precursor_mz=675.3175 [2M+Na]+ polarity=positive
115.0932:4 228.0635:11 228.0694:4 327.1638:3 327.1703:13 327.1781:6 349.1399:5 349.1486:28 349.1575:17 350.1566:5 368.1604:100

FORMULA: C19H22N2O3
RDBE: 10
GROUPS: amide, benzene ring, furan
SMILES: Cc1ccoc1C(=O)Nc1ccc(C(=O)N2CCCCCC2)cc1
INSTRUMENT: Bruker timsTOF Pro 2
COLLISION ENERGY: 60 eV
CCS: 269.3
